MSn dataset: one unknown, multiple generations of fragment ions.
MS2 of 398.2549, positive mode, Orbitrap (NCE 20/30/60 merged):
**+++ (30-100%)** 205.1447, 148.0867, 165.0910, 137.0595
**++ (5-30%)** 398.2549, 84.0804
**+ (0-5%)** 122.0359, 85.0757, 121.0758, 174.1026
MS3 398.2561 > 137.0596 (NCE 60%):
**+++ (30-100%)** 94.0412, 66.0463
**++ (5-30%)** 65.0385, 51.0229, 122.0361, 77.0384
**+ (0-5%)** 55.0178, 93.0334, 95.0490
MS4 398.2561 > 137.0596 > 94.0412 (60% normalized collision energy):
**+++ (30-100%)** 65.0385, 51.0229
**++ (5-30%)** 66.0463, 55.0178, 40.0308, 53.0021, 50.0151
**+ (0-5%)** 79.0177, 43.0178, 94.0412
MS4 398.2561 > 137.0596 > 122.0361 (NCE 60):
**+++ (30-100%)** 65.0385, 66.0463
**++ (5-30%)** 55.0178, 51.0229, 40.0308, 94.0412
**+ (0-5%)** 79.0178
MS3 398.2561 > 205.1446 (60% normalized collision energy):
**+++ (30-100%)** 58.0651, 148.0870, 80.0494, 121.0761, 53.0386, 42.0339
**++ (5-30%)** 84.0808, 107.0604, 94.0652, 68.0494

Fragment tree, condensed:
C22H32N5O2+ -(C14H23N5)-> C8H9O2+ -(C2H3O)-> C6H6O+
C22H32N5O2+ -(C14H23N5)-> C8H9O2+ -(CH3)-> C7H6O2+
C22H32N5O2+ -(C11H15NO2)-> C11H17N4+
{"adduct": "[M+H]+", "formula": "C22H31N5O2", "class": "Piperazines", "name": "1-{6-[(4-ETHOXY-3-METHOXYPHENYL)METHYL]-5H,6H,7H,8H-PYRIDO[4,3-D]PYRIMIDIN-2-YL}-4-METHYLPIPERAZINE", "smiles": "CCOc1ccc(CN2CCc3nc(N4CCN(C)CC4)ncc3C2)cc1OC"}
